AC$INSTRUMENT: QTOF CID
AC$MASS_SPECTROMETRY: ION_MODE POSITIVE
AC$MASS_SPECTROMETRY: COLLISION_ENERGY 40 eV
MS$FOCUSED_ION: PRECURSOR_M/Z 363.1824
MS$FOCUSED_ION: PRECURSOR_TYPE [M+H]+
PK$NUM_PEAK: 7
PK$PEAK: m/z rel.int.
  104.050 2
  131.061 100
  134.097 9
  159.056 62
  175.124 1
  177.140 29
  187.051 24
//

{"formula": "C21H22N4O2", "fragments": "177.140 C11H17N2+, 159.056 C9H7N2O+, 131.061 C8H7N2+", "smiles": "Cc1cccc(N2CCN(C(=O)Cn3c(=O)cnc4ccccc43)CC2)c1"}
